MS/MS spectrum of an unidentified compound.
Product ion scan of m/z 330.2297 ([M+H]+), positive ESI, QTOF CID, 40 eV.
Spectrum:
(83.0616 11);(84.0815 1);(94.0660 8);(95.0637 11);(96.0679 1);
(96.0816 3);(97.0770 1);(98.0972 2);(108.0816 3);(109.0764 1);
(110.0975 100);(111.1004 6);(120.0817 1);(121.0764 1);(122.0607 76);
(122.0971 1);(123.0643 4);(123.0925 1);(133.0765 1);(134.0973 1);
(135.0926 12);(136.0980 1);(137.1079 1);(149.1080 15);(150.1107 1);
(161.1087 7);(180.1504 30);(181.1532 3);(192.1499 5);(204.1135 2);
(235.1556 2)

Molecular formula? C18H27N5O
Connectivity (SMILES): Cc1ccc(C(=O)NCC2CCCN(C)C2c2cncn2C)n1C
